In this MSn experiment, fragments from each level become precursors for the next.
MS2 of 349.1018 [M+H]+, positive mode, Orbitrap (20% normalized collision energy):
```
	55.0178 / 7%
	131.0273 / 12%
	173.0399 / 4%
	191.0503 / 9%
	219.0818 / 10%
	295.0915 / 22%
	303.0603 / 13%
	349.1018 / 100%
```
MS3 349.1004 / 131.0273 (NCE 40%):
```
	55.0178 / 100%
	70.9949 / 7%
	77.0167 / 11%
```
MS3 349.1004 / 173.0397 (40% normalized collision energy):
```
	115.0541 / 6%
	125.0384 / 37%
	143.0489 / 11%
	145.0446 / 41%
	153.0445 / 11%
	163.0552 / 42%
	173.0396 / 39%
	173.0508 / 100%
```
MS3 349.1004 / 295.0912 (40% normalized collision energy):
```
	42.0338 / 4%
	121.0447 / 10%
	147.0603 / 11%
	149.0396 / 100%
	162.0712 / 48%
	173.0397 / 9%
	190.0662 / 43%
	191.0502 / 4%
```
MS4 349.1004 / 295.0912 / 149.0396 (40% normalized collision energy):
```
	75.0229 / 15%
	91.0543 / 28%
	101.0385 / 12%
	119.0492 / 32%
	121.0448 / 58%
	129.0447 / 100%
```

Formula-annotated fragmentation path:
C17H18FN2O3S+, minus C13H11FO2 gives C4H7N2OS+
C17H18FN2O3S+, minus C6H12N2O2S gives C11H6FO+
C17H18FN2O3S+, minus C3H2O gives C14H16FN2O2S+, minus C5H10N2OS gives C9H6FO+
{"formula": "C17H17FN2O3S", "smiles": "CCOC(=O)C1=C(C)N=C2SCCC(=O)N2C1c1cccc(F)c1"}
